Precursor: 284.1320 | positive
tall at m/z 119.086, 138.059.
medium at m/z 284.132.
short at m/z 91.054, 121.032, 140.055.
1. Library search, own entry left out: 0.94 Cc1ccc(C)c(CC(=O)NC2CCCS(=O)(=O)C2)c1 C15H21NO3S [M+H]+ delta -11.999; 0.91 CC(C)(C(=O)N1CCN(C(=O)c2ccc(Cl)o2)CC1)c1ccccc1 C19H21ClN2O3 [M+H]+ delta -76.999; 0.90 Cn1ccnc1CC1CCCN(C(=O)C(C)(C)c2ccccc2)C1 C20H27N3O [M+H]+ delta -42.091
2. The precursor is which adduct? [M+H]+
3. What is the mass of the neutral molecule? 283.1242
4. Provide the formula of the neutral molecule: C14H21NO3S
5. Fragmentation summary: 138.059 C4H12NO2S+, 121.032 C4H9O2S+, 119.086 C9H11+
6. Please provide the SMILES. CC(C)(C(=O)NCCCS(C)(=O)=O)c1ccccc1
7. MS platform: Bruker timsTOF Pro 2
8. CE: 20 eV
9. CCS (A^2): 161.1
